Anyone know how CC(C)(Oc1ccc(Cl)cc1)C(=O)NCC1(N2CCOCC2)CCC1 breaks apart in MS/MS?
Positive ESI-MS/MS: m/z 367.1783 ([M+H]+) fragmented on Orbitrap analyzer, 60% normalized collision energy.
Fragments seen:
#1 169.042; I=7
#2 154.123; I=6
#3 153.115; I=49
#4 152.107; I=3
#5 141.010; I=3
#6 140.107; I=100
#7 138.091; I=12
#8 126.091; I=7
#9 125.083; I=6
#10 124.112; I=8
#11 112.075; I=3
#12 110.060; I=3
#13 88.075; I=16
#14 84.080; I=25
#15 82.065; I=2
#16 70.065; I=3
#17 70.041; I=12
#18 69.033; I=6
#19 67.054; I=5
#20 55.054; I=3
